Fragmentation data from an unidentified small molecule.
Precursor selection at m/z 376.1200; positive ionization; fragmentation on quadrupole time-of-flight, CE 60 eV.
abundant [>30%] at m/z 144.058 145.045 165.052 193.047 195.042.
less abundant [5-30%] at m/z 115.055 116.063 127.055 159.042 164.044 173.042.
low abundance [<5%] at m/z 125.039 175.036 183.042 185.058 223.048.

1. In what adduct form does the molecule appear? [M+H]+
2. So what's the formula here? C17H20F3NO3S
3. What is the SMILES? CCN(C(=O)C1CC1c1ccccc1C(F)(F)F)C1CCS(=O)(=O)C1
